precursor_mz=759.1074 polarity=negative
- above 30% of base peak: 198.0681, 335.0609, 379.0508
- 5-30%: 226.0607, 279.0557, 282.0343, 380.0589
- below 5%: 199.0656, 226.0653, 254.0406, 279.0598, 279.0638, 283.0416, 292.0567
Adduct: [2M-H]-
Deduce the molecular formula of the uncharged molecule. C18H12N4O4S
Best-matching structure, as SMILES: c1ccsc1-c1nn2c(nc1=O)-c1ccccc1N1C(=O)CCC12C(=O)O
Instrument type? Bruker timsTOF Pro 2
Energy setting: stepped 20/40/60 eV
CCS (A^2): 262.4
